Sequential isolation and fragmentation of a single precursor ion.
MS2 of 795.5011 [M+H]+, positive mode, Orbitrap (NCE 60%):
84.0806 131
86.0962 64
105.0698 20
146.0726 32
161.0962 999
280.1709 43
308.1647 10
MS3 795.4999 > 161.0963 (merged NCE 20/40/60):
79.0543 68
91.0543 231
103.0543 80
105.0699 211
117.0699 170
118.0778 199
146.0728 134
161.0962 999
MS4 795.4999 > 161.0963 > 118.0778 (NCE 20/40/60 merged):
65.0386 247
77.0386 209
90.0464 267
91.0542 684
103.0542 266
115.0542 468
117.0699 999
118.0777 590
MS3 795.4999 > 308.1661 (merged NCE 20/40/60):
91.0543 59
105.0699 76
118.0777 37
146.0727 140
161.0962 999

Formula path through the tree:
C43H67N6O8+ -(C32H54N6O7)-> C11H13O+ -(C2H3O)-> C9H10+
C43H67N6O8+ -(C23H45N5O6)-> C20H22NO2+
MolecularFormula:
C43H66N6O8
Proposed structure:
CCN(CC)CCCCC(NC(=O)C(CC(C)C)NC(=O)C(C)NC(=O)C(Cc1ccccc1)NC(=O)c1ccc(C(C)(C)C)cc1)C(=O)NC(CO)C(=O)OC
